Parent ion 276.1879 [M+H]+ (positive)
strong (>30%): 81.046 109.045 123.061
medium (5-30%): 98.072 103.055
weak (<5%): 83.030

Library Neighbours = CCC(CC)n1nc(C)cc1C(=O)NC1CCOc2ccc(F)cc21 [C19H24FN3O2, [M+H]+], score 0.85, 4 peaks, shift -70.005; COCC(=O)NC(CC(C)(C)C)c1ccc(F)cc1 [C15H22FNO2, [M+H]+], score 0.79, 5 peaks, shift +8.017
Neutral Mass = 275.1798
Formula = C16H22FN3
Fragments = 123.061 C8H8F+; 109.045 C7H6F+; 103.055 C8H7+; 98.072 C4H8N3+; 81.046 C4H5N2+
Smiles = CC(C)(C)CC(NCc1ncc[nH]1)c1ccc(F)cc1
Instrument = Bruker timsTOF Pro 2
Collision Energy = 40 eV
Ccs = 168.4
